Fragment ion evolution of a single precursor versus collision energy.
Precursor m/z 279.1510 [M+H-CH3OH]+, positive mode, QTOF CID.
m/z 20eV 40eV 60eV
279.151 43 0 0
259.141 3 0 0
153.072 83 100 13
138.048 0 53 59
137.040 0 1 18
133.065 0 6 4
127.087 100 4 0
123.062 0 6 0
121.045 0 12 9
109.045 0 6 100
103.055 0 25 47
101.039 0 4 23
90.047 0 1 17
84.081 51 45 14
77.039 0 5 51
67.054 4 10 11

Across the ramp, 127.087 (C6H11N2O+) is the base peak at the low end and 109.045 (C7H6F+) at the high end.
formula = C16H23FN2O3
smiles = COc1cc(C(C)NC(=O)NCC2(OC)CCC2)ccc1F
